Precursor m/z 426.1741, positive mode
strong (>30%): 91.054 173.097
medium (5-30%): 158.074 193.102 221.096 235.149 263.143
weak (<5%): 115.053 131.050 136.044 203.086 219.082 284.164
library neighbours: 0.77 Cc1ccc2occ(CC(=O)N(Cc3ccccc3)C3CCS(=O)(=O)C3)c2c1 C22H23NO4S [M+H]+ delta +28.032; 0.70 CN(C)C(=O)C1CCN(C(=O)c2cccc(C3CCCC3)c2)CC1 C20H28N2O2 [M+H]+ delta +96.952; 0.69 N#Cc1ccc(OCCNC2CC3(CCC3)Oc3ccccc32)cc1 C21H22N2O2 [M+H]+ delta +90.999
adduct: [M+H]+
candidate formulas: C16H26ClF6N3O (-0.1 ppm), C24H27NO4S (+1.8 ppm), C17H32NO7PS (+7.3 ppm), C20H31Cl2F2NO2 (-7.4 ppm), C12H24F5N7O2S (+8.4 ppm); 149 CHNOPSFCl formulas within 10 ppm
formula: C24H27NO4S
fragments: 173.097 C12H13O+; 158.074 C11H10O+; 91.054 C7H7+
groups: amide, sulfone, benzene ring, furan
smiles: CC(C)c1ccc2occ(CC(=O)N(Cc3ccccc3)C3CCS(=O)(=O)C3)c2c1
instrument: Bruker timsTOF Pro 2
collision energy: 40 eV
ccs: 205.0
